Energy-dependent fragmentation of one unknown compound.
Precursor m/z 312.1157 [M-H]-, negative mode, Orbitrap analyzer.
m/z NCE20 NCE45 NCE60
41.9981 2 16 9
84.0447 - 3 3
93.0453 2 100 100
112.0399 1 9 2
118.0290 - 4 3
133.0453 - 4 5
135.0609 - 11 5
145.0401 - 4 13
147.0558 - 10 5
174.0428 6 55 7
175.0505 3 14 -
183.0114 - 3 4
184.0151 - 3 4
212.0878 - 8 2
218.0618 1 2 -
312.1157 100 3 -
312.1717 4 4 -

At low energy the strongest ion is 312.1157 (C17H15FN3O2-), but at high energy 93.0453 (C5H5N2-) outgrows it.
1. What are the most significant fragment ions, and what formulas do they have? 175.0505 C9H7N2O2-, 174.0428 C9H6N2O2-, 145.0401 C8H5N2O-, 135.0609 C9H8F-, 93.0453 C5H5N2-, 41.9981 CNO-
2. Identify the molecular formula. C17H16FN3O2
3. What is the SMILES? c1cnccc1NC(=O)C1CC(=O)N(C)C1c1ccc(F)cc1
